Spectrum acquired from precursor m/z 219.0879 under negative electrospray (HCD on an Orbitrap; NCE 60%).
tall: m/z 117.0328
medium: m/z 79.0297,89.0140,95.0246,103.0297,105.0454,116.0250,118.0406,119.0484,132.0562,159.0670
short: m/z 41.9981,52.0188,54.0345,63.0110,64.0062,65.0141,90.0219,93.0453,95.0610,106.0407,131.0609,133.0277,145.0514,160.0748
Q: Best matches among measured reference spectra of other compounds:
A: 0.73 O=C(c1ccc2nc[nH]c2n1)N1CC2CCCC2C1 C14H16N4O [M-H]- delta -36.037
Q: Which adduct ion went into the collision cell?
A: [M-H]-
Q: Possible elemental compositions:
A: C5H13ClN8 (0.0 ppm), C10H20OS2 (-1.7 ppm), C5H12F4N4O (+2.1 ppm), C10H12N4O2 (-3.9 ppm); 5 CHNOPSFCl formulas within 5 ppm
Q: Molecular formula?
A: C10H12N4O2
Q: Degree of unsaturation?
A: 7
Q: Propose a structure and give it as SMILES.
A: Cc1nn(C)cc1-c1ccn(CC(=O)O)n1
